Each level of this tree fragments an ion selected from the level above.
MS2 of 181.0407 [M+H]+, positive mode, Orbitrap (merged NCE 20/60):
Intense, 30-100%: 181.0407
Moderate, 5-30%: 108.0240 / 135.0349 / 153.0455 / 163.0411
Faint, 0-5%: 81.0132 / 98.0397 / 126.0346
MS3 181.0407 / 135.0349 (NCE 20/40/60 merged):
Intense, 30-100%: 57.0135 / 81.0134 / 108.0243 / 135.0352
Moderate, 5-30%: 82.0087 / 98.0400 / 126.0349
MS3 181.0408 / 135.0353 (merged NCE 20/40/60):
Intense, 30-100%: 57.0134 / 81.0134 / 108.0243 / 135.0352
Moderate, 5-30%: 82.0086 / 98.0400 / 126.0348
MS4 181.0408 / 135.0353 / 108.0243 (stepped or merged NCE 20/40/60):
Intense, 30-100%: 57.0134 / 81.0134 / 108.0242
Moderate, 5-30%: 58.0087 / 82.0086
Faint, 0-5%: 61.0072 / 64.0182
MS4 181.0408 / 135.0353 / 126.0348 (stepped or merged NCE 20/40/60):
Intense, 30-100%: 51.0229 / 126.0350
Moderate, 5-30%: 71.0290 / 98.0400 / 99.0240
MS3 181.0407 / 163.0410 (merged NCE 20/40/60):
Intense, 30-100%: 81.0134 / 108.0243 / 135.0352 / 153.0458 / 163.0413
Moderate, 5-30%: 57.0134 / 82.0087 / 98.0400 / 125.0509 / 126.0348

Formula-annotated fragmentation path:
C8H6FN2O2+, minus CH2O2 gives C7H4FN2+, minus CHN gives C6H3FN+
Formula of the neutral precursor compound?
C8H5FN2O2
Structure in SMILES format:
O=C(O)c1cc(F)cc2[nH]cnc12
